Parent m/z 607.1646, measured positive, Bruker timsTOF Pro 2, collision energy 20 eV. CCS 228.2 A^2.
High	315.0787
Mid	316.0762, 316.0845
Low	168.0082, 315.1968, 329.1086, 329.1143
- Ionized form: [2M+Na]+
- Which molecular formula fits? C14H16N2O3S
- Determine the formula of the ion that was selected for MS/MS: C28H32N4NaO6S2+
- Connectivity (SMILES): Cc1cc(CS(=O)C(C)C(=O)Nc2ccccc2)no1
